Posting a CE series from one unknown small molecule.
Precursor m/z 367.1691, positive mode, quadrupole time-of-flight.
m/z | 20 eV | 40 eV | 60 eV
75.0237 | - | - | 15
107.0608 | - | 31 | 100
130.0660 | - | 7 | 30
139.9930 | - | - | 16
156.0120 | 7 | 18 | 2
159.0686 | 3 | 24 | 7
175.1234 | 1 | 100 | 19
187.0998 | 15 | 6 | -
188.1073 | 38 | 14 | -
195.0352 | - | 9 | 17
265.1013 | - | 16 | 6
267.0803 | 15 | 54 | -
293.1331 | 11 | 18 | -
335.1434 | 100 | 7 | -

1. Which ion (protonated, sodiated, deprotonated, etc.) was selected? [M+H]+
2. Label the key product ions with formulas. 335.1434 C17H23N2O3S+; 293.1331 C15H21N2O2S+; 267.0803 C12H15N2O3S+; 265.1013 C13H17N2O2S+; 195.0352 C9H9NO2S+; 188.1073 C12H14NO+; 187.0998 C12H13NO+; 159.0686 C10H9NO+
3. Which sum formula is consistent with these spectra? C18H26N2O4S
4. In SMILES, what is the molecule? COC1(CC(=O)Nc2ccc(S(=O)(=O)NC3CCCC3)cc2)CCC1
5. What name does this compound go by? N-[4-(cyclopentylsulfamoyl)phenyl]-2-(1-methoxycyclobutyl)acetamide
